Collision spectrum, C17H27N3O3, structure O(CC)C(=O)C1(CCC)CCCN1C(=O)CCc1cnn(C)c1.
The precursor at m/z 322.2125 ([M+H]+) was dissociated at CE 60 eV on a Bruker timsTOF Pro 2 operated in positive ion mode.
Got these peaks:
112.113(100) C7H14N+; 95.061(37) C5H7N2+; 83.074(11) C5H9N+; 82.066(8) C5H8N+; 84.082(5) C5H10N+
CCS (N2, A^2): 258.8
